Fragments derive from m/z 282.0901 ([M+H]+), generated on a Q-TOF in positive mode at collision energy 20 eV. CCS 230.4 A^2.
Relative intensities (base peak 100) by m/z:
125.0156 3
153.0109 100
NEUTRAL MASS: 281.0819
FORMULA: C14H16ClNO3
FRAGMENTS: 153.0109 C8H6ClO+
SMILES: COC(=O)CN(C(=O)c1ccc(Cl)c(C)c1)C1CC1
